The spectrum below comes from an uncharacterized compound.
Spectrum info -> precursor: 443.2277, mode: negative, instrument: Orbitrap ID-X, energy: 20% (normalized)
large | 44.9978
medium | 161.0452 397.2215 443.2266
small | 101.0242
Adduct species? [M+HCOO]-
From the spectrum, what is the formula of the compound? C21H34O7
Classification: Prenol lipids / Terpene glycosides
Suggested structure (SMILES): C1=C(C)C(OC2OC(CO)C(O)C(O)C2O)CC2C(C)CC(=O)C(C(C)C)C12
